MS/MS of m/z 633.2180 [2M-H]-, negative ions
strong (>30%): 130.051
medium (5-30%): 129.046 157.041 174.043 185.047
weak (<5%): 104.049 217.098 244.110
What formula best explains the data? C14H15N5O4. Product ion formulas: 185.047 C9H5N4O-; 130.051 C5H8NO3-. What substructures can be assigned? carboxylic acid, amide, benzene ring, morpholine. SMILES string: C(=O)(O)C1COCCN1C(=O)Cc1ccc(-n2cnnn2)cc1. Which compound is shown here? 4-{2-[4-(1H-1,2,3,4-tetrazol-1-yl)phenyl]acetyl}morpholine-3-carboxylic acid. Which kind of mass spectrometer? Bruker timsTOF Pro 2. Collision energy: 60 eV. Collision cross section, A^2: 242.3.
